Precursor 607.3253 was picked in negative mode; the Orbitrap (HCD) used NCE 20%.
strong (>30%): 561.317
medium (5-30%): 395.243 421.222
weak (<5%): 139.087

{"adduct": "[M+HCOO]-", "candidate_formulas": "C31H42N6O4 (+0.6 ppm), C30H46F4O5 (-1.8 ppm), C27H49F2N4O2PS (-1.9 ppm); 123 CHNOPSFCl formulas within 5 ppm", "formula": "C31H42N6O4", "precursor_ion": "C32H43N6O6-", "neutral_losses": "CH2O2 (formic acid from the adduct) to 561.317", "rdbe": "14", "smiles": "CCN1C(C)(C)CC(Oc2ccc(C(=O)Nc3ccc(NC(=O)Nc4cc(C(C)(C)C)on4)cc3)nc2)CC1(C)C"}
